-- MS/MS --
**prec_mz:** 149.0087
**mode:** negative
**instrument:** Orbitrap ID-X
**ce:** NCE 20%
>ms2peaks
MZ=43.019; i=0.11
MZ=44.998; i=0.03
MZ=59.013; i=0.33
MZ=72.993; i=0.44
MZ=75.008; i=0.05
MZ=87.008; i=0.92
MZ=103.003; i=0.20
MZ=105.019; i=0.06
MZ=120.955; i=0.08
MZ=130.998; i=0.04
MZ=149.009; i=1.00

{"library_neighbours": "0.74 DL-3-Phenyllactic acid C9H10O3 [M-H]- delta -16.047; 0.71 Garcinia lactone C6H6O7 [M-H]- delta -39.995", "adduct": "[M-H]-", "candidate_formulas": "C4H6O6 (-3.1 ppm)", "formula": "C4H6O6", "class": "Organic oxygen compounds > Organooxygen compounds > Carbohydrates and carbohydrate conjugates", "smiles": "O=C(O)C(O)C(O)C(=O)O", "name": "Tartaric acid", "reported_from": "Punica granatum, Vitis vinifera, Tamarindus indica and others"}
